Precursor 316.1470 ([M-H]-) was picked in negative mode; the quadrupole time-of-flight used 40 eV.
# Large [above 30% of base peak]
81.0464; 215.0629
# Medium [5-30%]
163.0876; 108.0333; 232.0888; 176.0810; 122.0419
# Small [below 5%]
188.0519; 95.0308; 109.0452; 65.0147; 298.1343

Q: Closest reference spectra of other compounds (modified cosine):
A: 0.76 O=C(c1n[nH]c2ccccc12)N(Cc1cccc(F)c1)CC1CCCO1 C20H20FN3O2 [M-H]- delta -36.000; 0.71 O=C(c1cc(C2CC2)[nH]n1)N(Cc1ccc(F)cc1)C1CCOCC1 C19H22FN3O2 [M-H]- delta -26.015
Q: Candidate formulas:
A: C17H20FN3O2 (+1.0 ppm), C12H23F4N3S (-1.9 ppm), C11H22F3N3O4 (-6.2 ppm); 29 CHNOPSFCl formulas within 10 ppm
Q: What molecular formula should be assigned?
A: C17H20FN3O2
Q: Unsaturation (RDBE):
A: 9
Q: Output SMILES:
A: Cc1cc(C(=O)N(Cc2cccc(F)c2)CC2CCCO2)[nH]n1
